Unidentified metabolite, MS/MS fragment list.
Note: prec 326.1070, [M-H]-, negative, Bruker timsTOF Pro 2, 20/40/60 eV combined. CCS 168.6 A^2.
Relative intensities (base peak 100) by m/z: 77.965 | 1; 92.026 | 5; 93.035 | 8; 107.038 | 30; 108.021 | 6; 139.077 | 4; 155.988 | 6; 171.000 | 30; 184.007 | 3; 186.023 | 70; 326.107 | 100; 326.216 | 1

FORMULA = C15H21NO5S
SMILES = C1(CNS(=O)(=O)c2ccc(OC)cc2)CCC(C(=O)O)CC1
